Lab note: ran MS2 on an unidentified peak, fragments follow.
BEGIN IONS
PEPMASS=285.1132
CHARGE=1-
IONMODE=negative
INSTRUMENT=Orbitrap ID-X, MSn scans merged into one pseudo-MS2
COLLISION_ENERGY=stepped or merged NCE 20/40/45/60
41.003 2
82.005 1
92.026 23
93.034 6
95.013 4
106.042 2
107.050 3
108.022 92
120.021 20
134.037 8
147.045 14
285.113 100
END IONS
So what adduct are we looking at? [M-H]-. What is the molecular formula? C17H18O4. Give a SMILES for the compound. COc1cccc(OC)c1CCC(=O)c1ccc(O)cc1. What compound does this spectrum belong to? Cochinchinenin A.
